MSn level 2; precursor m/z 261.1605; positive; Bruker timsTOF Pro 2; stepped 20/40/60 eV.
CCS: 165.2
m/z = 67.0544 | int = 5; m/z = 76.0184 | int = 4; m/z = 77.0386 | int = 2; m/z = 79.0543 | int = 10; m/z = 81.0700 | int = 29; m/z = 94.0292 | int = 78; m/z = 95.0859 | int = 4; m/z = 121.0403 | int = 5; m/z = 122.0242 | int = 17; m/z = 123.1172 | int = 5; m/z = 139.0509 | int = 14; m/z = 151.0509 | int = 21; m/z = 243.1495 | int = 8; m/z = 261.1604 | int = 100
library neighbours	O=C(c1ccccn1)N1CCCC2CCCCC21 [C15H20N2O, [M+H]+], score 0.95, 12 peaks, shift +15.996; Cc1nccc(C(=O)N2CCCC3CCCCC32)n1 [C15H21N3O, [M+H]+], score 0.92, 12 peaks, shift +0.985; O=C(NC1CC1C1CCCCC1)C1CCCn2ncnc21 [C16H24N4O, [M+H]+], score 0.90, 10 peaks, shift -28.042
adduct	[M+H]+
candidate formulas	C8H20N8S (+0.2 ppm), C15H20N2O2 (+2.9 ppm), C10H21ClN6 (+6.2 ppm), C10H20F4N2O (+7.9 ppm), C8H17FN8O (+8.8 ppm); 8 CHNOPSFCl formulas within 10 ppm
formula	C15H20N2O2
fragments	151.0509 C7H7N2O2+; 94.0292 C5H4NO+; 81.0700 C6H9+
groups	amide; pyridine; pyrrolidine
smiles	O=C(c1cc(O)ccn1)N1CCCC1C1CCCC1
